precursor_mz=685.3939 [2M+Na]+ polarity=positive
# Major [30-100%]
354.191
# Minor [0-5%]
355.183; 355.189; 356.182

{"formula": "C17H25N5O2", "fragments": "354.191 C17H25N5NaO2+", "instrument": "Bruker timsTOF Pro 2", "collision_energy": "20 eV", "ccs": "250.4"}
